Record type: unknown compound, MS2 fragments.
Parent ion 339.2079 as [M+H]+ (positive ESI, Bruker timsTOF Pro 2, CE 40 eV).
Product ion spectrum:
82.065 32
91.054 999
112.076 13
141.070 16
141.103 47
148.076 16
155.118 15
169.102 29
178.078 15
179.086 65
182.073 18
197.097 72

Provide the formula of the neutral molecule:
C21H26N2O2
What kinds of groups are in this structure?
amide, tertiary amine, benzene ring, piperidine
Translate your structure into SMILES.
CNC(=O)C1CCN(Cc2ccccc2OCc2ccccc2)CC1
